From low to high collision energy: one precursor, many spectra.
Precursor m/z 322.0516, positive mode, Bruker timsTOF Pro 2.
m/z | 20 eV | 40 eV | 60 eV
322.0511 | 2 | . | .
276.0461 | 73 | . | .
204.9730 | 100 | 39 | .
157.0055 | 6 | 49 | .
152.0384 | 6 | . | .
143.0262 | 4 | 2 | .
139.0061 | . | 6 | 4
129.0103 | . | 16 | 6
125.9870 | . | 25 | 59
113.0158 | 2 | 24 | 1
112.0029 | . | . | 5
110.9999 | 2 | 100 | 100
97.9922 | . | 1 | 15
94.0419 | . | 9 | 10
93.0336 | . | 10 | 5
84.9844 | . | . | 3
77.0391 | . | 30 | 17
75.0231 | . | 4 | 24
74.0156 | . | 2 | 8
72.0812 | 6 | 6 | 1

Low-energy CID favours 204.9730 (C7H6ClO3S+), whereas high-energy CID favours 110.9999 (C6H4Cl+).
So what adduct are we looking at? [M+H]+
From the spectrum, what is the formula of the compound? C12H16ClNO5S
Top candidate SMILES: CCCN(CC(=O)O)S(=O)(=O)c1ccc(Cl)cc1OC
